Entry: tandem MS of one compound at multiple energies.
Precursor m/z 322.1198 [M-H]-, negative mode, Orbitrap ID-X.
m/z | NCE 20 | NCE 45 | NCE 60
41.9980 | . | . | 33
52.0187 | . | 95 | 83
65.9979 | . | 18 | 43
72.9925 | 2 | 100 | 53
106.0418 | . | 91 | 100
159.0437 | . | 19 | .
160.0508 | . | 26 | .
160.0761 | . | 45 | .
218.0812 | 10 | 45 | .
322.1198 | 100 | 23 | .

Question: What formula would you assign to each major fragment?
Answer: 160.0761 C10H10NO-, 160.0508 C8H6N3O-, 159.0437 C8H5N3O-, 65.9979 C3NO-, 52.0187 C3H2N-, 41.9980 CNO-
Question: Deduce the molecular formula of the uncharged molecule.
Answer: C18H17N3O3
Question: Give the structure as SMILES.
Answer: COc1ccccc1CCC(=O)Nc1cc(-c2cccnc2)no1
Question: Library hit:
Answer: 3-(2-METHOXYPHENYL)-N-[3-(PYRIDIN-3-YL)-1,2-OXAZOL-5-YL]PROPANAMIDE
